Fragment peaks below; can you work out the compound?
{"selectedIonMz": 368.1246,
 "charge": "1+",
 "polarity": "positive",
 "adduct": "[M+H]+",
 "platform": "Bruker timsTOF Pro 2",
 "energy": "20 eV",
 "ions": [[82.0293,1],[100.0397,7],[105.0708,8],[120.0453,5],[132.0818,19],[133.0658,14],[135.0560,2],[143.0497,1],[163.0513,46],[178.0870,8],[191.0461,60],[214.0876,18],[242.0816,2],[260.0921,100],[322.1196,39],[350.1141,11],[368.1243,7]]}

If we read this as [M+H]+, the neutral should be 368.1246 - 1.0073 = 367.1173 Da.
Accurate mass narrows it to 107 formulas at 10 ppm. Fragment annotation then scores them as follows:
C12H17N9O3S -0.5 ppm, 100%
C19H17N3O5 +1.4 ppm, 100%
C16H18FN3O6 -1.7 ppm, 100%
C14H18ClN7O3 +3.7 ppm, 100%
C13H18N7O4P +4.2 ppm, 100%
Equal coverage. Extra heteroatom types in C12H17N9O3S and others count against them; C19H17N3O5 stands (+1.4 ppm, RDBE 13).
Interpretation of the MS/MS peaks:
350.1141 C19H16N3O4+, loss of water (H2O)
322.1196 C18H16N3O3+, loss of formic acid (or H2O + CO) (CH2O2)
214.0876 C13H12NO2+, loss of C6H6N2O3
191.0461 C9H7N2O3+, loss of C10H11NO2
163.0513 C8H7N2O2+, loss of C11H11NO3
133.0658 C9H9O+, loss of C10H9N3O4
132.0818 C9H10N+, loss of C10H8N2O5
ID: O=C(O)C1Cc2ccccc2CN1C(=O)CCc1nc(-c2ccco2)no1  FORMULA: C19H17N3O5
